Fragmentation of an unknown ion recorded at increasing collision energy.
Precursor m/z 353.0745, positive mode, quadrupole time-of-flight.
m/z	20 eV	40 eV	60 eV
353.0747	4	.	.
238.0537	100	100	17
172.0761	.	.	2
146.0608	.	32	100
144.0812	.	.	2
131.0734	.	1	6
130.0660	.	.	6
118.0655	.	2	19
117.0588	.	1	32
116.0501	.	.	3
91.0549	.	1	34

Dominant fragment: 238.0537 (C11H12NO3S+) at low energy, 146.0608 (C9H8NO+) at high energy.
- Anyone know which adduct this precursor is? [M+H]+
- Which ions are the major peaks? 238.0537 C11H12NO3S+, 146.0608 C9H8NO+, 118.0655 C8H8N+, 117.0588 C8H7N+, 91.0549 C7H7+
- From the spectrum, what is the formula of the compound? C14H16N4O3S2
- Enter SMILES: Cc1nnc(NC(=O)c2ccc(N3CCCS3(=O)=O)cc2C)s1
